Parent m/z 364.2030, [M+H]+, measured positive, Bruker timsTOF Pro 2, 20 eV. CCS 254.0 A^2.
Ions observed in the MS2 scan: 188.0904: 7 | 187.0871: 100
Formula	C22H25N3O2
Smiles	[nH]1cc(CNCC2CCOC2c2ccccc2)c(-c2ccc(OC)cc2)n1
